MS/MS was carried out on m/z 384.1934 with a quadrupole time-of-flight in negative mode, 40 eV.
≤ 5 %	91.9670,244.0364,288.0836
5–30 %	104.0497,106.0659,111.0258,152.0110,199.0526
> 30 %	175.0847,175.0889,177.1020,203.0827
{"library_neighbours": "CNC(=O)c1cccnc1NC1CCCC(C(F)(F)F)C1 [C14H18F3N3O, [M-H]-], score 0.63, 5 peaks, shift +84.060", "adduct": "[M+HCOO]-", "neutral_mass": "339.1947", "formula": "C20H25N3O2", "fragments": "203.0827 C11H11N2O2-, 199.0526 C11H7N2O2-, 177.1020 C10H13N2O-, 175.0889 C10H11N2O-, 106.0659 C7H8N-", "smiles": "CCNC(=O)c1cccc(CNC(=O)NCc2ccc(CC)cc2)c1"}
